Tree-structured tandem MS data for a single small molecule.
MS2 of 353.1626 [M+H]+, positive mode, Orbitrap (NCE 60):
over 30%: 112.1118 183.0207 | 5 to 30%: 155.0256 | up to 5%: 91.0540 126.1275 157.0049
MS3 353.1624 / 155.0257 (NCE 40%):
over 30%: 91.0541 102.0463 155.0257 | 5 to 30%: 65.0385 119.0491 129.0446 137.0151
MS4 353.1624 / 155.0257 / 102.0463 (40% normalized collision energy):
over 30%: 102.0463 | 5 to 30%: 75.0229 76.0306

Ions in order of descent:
C18H26ClN2O3+, minus C10H18N2O2 gives C8H8ClO+, minus ClH2O gives C8H6+
FORMULA: C18H25ClN2O3
SMILES: CNCCC1CCN(C(=O)Cc2cc(Cl)c3c(c2)OCCO3)CC1
